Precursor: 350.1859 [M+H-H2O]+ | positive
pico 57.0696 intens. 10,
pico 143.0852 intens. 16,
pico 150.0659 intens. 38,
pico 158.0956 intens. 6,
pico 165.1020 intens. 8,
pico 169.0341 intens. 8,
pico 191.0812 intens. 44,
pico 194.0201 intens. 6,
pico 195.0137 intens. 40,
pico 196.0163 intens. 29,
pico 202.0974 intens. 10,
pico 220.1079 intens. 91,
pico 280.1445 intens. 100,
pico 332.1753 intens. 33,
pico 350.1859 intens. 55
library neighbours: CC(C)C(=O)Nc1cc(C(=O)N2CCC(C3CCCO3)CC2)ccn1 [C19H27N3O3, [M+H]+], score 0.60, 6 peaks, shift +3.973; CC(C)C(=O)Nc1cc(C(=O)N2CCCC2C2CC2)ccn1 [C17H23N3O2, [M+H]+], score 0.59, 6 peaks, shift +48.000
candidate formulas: C19H27F2N3S (-0.5 ppm), C13H26F5N3O3 (-0.7 ppm), C21H25N3O3 (-1.1 ppm), C14H25N9OS (-3.0 ppm), C15H30ClN3O5 (+4.9 ppm); 24 CHNOPSFCl formulas within 5 ppm
formula: C21H25N3O3
fragments: 332.1753 C21H22N3O+, 280.1445 C17H18N3O+, 220.1079 C11H14N3O2+, 202.0974 C11H12N3O+, 191.0812 C10H11N2O2+, 150.0659 C7H8N3O+, 143.0852 C11H11+, 57.0696 C4H9+
rdbe: 11
smiles: CC(C)C(=O)Nc1cc(C(=O)N2CCC(O)(c3ccccc3)CC2)ccn1
instrument: Orbitrap ID-X
collision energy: NCE 30
